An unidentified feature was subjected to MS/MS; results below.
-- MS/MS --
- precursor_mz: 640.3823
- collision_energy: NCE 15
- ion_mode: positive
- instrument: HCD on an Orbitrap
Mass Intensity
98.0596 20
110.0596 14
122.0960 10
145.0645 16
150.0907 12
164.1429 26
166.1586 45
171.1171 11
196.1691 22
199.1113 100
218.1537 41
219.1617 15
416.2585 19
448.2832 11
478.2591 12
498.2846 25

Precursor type [M+H]+; M(neutral) = 640.3823 - 1.0073 = 639.3750 Da.
Even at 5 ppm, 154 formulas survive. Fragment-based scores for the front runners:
C34H53N7OS2 -0.4 ppm, 97%
C36H56F3NOS2 -0.8 ppm, 100%
C37H53NO8 -3.3 ppm, 100%
Result: C37H53NO8 (-3.3 ppm, RDBE 12). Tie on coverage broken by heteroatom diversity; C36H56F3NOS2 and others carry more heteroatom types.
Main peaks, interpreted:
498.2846 C29H40NO6+, loss of C8H14O2
478.2591 C29H36NO5+, loss of C8H18O3
219.1617 C14H21NO+, loss of C23H33O7
218.1537 C14H20NO+, loss of C23H34O7
196.1691 C12H22NO+, loss of C25H32O7
166.1586 C11H20N+, loss of C26H34O8
164.1429 C11H18N+, loss of C26H36O8
110.0596 C6H8NO+, loss of C31H46O7
98.0596 C5H8NO+, loss of C32H46O7
Which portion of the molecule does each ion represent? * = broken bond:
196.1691 *CC(=NOC)C(C)C(*)C(C)=CC(C)C
98.0596 *CC(=NOC)C(*)C
What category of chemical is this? Macrolides and analogues / Milbemycins
Best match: Moxidectin (C37H53NO8), SMILES C1(=O)OC2CC(CC=C(C)CC(C)C=CC=C3COC4C(O)C(C)=CC1C34O)OC1(CC(=NOC)C(C)C(C(C)=CC(C)C)O1)C2
